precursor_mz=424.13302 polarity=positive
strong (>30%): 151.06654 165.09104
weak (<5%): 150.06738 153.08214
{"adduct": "[M+H]+", "candidate_formulas": "C14H20ClF6N5O (-0.7 ppm), C19H22FN3O5S (-1.6 ppm), C20H18FN7OS (-4.8 ppm); 99 CHNOPSFCl formulas within 5 ppm", "formula": "C19H22FN3O5S", "fragments": "165.09104 C10H13O2+; 151.06654 C8H8FN2+", "smiles": "COc1ccc(CCNC(=O)CN2c3cc(F)ccc3N(C)S2(=O)=O)cc1OC", "instrument": "Orbitrap ID-X", "collision_energy": "NCE 30%"}
